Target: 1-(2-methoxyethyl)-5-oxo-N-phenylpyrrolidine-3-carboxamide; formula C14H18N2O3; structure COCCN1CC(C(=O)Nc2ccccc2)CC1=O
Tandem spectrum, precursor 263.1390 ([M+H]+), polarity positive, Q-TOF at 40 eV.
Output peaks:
77.0388,0.055;
82.0655,0.254;
88.0758,0.113;
92.0500,0.083;
106.0657,0.256;
110.0606,1.000;
120.0449,0.172;
130.0651,0.039;
160.0760,0.060;
174.0930,0.044;
188.0707,0.103;
231.1132,0.097
